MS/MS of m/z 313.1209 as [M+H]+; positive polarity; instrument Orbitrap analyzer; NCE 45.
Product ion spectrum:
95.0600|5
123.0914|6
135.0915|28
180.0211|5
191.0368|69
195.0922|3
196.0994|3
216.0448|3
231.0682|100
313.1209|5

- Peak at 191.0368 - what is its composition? C10H8ClN2+
- Which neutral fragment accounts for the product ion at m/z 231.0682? C4H6N2
- Top-ranked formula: C17H17ClN4
- Which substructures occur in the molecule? aniline nitrogen; benzene ring; pyridine; pyrazole; aryl chloride
- Candidate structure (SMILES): Cc1cnn(CC2CN(c3ccc4cc(Cl)ccc4n3)C2)c1
